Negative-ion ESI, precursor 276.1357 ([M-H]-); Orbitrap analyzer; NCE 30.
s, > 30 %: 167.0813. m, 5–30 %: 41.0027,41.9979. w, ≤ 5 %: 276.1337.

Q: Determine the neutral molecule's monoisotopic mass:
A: 277.1426
Q: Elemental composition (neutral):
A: C14H19N3O3
Q: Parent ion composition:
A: C14H18N3O3-
Q: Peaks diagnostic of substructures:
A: 41.9979 = cyanate
Q: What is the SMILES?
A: NC(=O)C1(NC(=O)c2cc(C3CC3)no2)CCCCC1
